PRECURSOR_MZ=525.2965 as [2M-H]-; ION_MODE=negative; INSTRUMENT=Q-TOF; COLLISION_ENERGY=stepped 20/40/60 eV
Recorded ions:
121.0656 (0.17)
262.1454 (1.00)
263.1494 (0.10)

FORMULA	C15H21NO3
FRAGMENTS	262.1454 C15H20NO3-, 121.0656 C8H9O-
GROUPS	amide, phenol, alcohol, benzene ring
SMILES	Cc1ccc(CC(=O)NC2CCCCC2O)cc1O
